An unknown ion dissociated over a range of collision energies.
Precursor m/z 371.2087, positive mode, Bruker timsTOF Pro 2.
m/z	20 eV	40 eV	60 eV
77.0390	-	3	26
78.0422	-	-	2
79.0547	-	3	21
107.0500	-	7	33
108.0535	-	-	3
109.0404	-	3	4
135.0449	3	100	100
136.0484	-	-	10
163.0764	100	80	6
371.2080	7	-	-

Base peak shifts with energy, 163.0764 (C10H11O2+) first, then 135.0449 (C8H7O2+) at the top of the ramp.
1. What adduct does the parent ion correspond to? [M+H]+
2. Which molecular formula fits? C20H26N4O3
3. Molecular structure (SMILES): CCOc1ccc(C(=O)N2CCC(NC(=O)c3cnn(C)c3)CC2)cc1C
4. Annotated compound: N-[1-(4-ethoxy-3-methylbenzoyl)piperidin-4-yl]-1-methyl-1H-pyrazole-4-carboxamide
